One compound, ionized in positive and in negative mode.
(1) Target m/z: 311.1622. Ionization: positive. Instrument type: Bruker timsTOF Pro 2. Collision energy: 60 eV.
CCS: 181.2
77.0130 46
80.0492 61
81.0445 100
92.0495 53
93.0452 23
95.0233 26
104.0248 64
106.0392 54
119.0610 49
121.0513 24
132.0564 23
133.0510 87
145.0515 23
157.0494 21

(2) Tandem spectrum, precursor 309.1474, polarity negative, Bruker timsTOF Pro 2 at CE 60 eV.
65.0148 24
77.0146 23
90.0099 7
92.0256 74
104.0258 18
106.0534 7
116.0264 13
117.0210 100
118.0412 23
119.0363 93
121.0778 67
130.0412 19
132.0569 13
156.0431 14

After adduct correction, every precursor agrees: 310.1549 from 311.1622 as [M+H]+, 310.1547 from 309.1474 as [M-H]-.
From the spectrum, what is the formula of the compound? C16H18N6O. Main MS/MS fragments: from the [M-H]- precursor, 121.0778 C7H9N2-, 119.0363 C5H3N4-, 117.0210 C5HN4-, 92.0256 C4H2N3-, 65.0148 C3HN2-. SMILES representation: c1nc(C#N)cnc1NC1CCOC1c1cnn(CC2CC2)c1.
